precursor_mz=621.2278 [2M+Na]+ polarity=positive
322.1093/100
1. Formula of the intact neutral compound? C14H21NO4S
2. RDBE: 5
3. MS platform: Bruker timsTOF Pro 2
4. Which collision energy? 40 eV
5. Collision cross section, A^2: 247.8
